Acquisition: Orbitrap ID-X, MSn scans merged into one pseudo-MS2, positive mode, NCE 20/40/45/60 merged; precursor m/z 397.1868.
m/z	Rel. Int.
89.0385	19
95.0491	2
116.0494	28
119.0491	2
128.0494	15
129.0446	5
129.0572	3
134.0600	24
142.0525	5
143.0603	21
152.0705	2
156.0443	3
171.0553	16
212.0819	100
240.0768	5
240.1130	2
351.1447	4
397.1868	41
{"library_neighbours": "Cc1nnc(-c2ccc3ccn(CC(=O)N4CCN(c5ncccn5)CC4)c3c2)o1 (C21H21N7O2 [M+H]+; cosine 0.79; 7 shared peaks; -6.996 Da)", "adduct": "[M+H]+", "candidate_formulas": "C21H24N4O4 (-0.6 ppm), C15H30Cl2N6O2 (-3.0 ppm), C18H30F2O5S (+3.3 ppm); 51 CHNOPSFCl formulas within 5 ppm", "formula": "C21H24N4O4", "precursor_ion": "C21H25N4O4+", "smiles": "CCOC(=O)C1CCCN(C(=O)Cn2ccc3ccc(-c4nnc(C)o4)cc32)C1", "name": "ETHYL 1-{2-[6-(5-METHYL-1,3,4-OXADIAZOL-2-YL)-1H-INDOL-1-YL]ACETYL}PIPERIDINE-3-CARBOXYLATE"}
